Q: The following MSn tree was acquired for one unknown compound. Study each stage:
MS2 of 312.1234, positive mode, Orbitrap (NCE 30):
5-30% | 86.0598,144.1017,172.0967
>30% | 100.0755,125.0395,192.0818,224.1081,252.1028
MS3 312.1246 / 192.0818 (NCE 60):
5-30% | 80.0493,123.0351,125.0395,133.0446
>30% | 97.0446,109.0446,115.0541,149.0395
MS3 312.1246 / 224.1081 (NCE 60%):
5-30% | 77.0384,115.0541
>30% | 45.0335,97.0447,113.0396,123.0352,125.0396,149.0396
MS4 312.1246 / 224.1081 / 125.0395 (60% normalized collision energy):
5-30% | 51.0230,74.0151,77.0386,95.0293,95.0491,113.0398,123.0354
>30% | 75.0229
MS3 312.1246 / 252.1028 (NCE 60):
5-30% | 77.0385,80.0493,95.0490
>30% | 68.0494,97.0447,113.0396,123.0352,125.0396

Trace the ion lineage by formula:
C15H19FNO5+, minus C4H8O4 gives C11H11FNO+
C15H19FNO5+, minus C3H4O3 gives C12H15FNO2+, minus C5H9NO gives C7H6FO+
C15H19FNO5+, minus C2H4O2 gives C13H15FNO3+
Adduct	[M+H]+
Formula	C15H18FNO5
Smiles	COC(=O)C1CC(OC)CN1C(=O)COc1ccc(F)cc1
